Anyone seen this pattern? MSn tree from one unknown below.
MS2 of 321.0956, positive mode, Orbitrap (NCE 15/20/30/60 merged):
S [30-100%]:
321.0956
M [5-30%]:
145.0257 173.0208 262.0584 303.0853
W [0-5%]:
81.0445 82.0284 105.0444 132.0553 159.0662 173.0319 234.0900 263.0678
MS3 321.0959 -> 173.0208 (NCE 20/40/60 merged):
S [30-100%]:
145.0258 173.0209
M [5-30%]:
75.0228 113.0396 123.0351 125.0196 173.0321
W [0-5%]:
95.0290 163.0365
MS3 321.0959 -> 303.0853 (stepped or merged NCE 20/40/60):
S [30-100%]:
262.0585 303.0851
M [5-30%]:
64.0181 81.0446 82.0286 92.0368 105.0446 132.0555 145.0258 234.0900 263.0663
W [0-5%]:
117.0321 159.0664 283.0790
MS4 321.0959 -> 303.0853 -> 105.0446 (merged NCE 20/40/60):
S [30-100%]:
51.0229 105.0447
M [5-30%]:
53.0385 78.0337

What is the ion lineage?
C15H12F3N4O+ -(C7H8N4)-> C8H4F3O+
C15H12F3N4O+ -(H2O)-> C15H10F3N4+
- Ionization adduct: [M+H]+
- Candidate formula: C15H11F3N4O
- Assigned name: N-{2-METHYL-[1,2,4]TRIAZOLO[1,5-A]PYRIDIN-8-YL}-3-(TRIFLUOROMETHYL)BENZAMIDE
- Write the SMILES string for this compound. Cc1nc2c(NC(=O)c3cccc(C(F)(F)F)c3)cccn2n1
